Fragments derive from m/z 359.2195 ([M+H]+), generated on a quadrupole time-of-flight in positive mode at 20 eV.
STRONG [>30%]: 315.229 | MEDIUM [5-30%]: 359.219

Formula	C18H26N6O2
Smiles	CCn1cnnc1C1CCCN(c2cc(C(C)(C)C)nc(C(=O)O)n2)C1
